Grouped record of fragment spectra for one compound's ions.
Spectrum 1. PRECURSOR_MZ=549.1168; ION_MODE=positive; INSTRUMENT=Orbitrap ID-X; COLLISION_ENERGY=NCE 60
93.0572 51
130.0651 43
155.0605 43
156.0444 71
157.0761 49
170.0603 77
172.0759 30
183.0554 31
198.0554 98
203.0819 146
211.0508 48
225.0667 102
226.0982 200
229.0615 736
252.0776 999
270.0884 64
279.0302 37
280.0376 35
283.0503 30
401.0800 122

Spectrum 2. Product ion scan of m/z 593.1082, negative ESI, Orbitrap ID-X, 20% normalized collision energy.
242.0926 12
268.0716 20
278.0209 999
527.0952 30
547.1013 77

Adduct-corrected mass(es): 548.1095 from 549.1168 as [M+H]+; 548.1100 from 593.1082 as [M+HCOO]-.
Q: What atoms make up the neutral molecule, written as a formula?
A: C23H16F8N4O3
Q: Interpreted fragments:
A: from the [M+H]+ precursor, 270.0884 C14H12N3O3+; 198.0554 C12H8NO2+; 170.0603 C11H8NO+; 157.0761 C10H9N2+; 155.0605 C10H7N2+
Q: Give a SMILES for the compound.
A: CNC(=O)c1cc(Oc2ccc(NC(=O)Nc3cc(C(F)(C(F)(F)F)C(F)(F)F)ccc3F)cc2)ccn1
Q: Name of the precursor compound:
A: APS6-45
